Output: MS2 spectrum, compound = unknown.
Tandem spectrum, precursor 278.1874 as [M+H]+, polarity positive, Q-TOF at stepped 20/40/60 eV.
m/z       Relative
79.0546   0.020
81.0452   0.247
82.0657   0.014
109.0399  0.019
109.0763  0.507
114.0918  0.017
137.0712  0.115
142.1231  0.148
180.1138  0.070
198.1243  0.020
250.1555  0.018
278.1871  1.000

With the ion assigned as [M+H]+, the free molecule has mass 278.1874 - 1.0073 = 277.1801.
Considering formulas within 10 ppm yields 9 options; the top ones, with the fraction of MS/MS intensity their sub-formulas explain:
C12H24FN3O3 -0.2 ppm, 15%
C8H23N9S +1.5 ppm, 66%
C15H23N3O2 +4.0 ppm, 100%
C10H21F2N7 -9.1 ppm, 66%
C8H20FN9O +9.5 ppm, 86%
Scoring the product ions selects C15H23N3O2 (mass error +4.0 ppm, RDBE 6).
Breaking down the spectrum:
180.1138 C9H14N3O+, loss of C6H10O
142.1231 C8H16NO+, loss of C7H8N2O
137.0712 C7H9N2O+, loss of C8H15NO
109.0763 C6H9N2+, loss of C9H15NO2
81.0452 C4H5N2+, loss of C11H19NO2
Here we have 1-(3-cyclobutylmorpholin-4-yl)-2-(1-ethyl-1H-pyrazol-4-yl)ethan-1-one, C15H23N3O2, whose SMILES is C1CCC1C1COCCN1C(=O)Cc1cnn(CC)c1.
